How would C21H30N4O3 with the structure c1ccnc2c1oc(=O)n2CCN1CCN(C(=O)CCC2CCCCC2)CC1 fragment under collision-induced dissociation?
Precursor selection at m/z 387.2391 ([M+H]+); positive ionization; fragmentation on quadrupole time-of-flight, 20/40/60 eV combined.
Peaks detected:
387.2412; I=100 C21H31N4O3+
344.1978; I=4 C19H26N3O3+
249.1356; I=67 C12H17N4O2+
208.1704; I=3 C13H22NO+
206.0934; I=4 C10H12N3O2+
163.0512; I=7 C8H7N2O2+
121.1017; I=7 C9H13+
113.1079; I=17 C6H13N2+
93.0703; I=5 C7H9+
84.0813; I=3 C5H10N+
79.0546; I=3 C6H7+
Collision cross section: 205.6
